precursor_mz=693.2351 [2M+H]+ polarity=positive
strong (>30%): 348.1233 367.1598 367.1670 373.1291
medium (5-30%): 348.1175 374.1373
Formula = C18H16F2N2O3
Precursor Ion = C36H33F4N4O6+
Instrument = Bruker timsTOF Pro 2
Collision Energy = 20/40 eV combined
Ccs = 249.2
